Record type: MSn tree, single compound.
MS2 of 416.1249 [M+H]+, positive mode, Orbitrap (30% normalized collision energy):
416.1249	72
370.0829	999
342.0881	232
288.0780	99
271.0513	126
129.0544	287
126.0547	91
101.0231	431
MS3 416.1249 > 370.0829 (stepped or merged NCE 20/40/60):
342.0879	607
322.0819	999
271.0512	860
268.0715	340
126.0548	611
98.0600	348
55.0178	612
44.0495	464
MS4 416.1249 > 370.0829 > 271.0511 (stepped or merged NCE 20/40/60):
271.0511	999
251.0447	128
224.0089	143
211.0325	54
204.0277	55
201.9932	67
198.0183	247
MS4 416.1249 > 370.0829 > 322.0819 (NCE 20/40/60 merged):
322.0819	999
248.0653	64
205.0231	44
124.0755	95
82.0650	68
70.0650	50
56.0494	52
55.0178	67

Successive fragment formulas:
C18H21F3N3O3S+ -(C2H6O)-> C16H15F3N3O2S+ -(C4H5NO2)-> C12H10F3N2S+
C18H21F3N3O3S+ -(C2H6O)-> C16H15F3N3O2S+ -(CHFO)-> C15H14F2N3OS+
Q: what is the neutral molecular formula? C18H20F3N3O3S. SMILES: CCOC(=O)CCC(=O)N1CCN(c2nc3c(C(F)(F)F)cccc3s2)CC1.
